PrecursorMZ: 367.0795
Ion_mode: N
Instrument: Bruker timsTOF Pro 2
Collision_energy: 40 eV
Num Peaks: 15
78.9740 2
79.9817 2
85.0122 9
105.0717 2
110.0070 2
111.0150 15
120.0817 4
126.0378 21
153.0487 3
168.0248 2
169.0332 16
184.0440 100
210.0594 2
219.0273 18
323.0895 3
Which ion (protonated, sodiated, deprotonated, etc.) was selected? [M-H]-. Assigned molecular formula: C16H20N2O4S2. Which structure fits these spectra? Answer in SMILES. C(Cc1sc(C)nc1C)NS(=O)(=O)c1cc(C(=O)O)c(C)cc1C.
